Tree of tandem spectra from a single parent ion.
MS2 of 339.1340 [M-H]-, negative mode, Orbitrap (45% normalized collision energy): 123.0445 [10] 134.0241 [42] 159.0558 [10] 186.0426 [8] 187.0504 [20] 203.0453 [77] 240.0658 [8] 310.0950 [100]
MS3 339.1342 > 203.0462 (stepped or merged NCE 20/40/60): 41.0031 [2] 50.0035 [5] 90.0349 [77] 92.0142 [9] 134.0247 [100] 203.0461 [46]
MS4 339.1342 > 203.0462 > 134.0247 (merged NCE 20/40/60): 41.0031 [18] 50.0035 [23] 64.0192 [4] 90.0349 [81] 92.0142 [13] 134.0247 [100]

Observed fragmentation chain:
C19H19N2O4- -(C9H12O)-> C10H7N2O3-
Molecular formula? C19H20N2O4. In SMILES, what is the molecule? CCOc1ccc(-c2n[nH]c(C)c2Oc2cccc(OC)c2)c(O)c1.
